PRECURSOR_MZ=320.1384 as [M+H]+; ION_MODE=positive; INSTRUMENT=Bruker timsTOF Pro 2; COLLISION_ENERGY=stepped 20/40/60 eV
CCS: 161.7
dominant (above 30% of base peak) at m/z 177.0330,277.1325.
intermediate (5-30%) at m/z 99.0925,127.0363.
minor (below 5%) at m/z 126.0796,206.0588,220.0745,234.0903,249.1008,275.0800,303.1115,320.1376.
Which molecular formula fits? C14H17F4N3O. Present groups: tertiary amine, urea, benzene ring, trifluoromethyl, aryl fluoride. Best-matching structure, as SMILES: NC(=O)N1CCCN(Cc2ccc(F)cc2C(F)(F)F)CC1. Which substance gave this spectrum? 4-{[4-fluoro-2-(trifluoromethyl)phenyl]methyl}-1,4-diazepane-1-carboxamide.
